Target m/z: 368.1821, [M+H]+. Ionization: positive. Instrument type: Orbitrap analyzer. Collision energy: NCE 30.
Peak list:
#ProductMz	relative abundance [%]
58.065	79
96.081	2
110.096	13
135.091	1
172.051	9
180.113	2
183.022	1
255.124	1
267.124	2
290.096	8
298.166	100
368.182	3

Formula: C18H21N7O2
Smiles: O=C(NCC1CCCN(Cc2ncon2)C1)c1cccc(-n2cncn2)c1
